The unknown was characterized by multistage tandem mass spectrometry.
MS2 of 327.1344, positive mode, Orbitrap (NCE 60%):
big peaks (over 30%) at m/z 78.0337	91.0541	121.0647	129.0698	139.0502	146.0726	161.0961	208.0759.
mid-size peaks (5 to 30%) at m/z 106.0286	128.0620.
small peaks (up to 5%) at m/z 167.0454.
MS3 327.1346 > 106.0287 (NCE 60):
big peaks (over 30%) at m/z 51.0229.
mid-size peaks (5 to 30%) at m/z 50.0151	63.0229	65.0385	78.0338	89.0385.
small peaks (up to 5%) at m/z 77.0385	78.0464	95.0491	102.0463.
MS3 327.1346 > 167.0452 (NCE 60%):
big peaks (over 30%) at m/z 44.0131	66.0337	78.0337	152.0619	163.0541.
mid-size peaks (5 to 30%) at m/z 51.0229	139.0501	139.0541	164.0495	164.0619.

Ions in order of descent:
C18H19N2O4+ -(C12H15NO3)-> C6H4NO+
C18H19N2O4+ -(C11H12O)-> C7H7N2O3+
ADDUCT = [M+H]+
FORMULA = C18H18N2O4
SMILES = COc1ccc(C(NC(=O)c2cc(C(=O)O)ccn2)C2CC2)cc1
